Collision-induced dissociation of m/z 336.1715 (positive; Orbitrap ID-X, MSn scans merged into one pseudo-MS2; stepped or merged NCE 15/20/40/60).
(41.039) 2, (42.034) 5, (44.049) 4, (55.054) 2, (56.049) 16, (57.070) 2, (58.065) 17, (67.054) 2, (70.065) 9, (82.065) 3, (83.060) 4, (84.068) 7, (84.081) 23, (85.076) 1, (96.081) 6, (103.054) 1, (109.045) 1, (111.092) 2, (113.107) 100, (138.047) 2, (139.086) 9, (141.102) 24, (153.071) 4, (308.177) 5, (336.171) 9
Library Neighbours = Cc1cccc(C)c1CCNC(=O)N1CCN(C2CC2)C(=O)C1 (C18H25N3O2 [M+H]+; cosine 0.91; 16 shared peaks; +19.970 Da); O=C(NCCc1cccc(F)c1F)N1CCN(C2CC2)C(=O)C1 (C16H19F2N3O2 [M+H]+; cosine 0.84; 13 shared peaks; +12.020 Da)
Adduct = [M+H]+
Candidate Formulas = C17H22FN3O3 (-0.9 ppm), C8H24F2N7O3P (-1.2 ppm), C13H26F4NO2P (+1.5 ppm), C9H24ClF2N7O2 (-1.7 ppm), C14H23F2N3O4 (-4.3 ppm); 21 CHNOPSFCl formulas within 5 ppm
Formula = C17H22FN3O3
Smiles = COc1ccc(CCNC(=O)N2CCN(C3CC3)C(=O)C2)cc1F
